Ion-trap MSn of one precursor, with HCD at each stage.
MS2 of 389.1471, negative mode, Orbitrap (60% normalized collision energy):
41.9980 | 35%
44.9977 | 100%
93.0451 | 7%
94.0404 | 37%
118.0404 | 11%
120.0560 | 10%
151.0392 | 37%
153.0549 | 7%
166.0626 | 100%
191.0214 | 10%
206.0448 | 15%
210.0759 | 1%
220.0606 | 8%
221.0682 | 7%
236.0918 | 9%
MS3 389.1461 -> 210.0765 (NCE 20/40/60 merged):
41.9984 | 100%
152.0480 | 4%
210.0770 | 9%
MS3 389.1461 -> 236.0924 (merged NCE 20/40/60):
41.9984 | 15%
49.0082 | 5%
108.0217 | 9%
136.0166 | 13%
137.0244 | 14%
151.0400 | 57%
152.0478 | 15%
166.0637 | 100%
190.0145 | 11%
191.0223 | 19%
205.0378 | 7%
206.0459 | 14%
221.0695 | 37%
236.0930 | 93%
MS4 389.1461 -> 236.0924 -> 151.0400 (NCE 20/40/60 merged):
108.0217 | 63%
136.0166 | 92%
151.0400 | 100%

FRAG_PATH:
C18H21N4O6- -(C8H9N3O2)-> C10H12NO4-
C18H21N4O6- -(C6H7N3O2)-> C12H14NO4- -(C4H7NO)-> C8H7O3-
Adduct	[M+HCOO]-
Formula	C17H20N4O4
Smiles	c1(OC)cc(C(=O)NC2CN(c3cnccn3)C2)cc(OC)c1OC
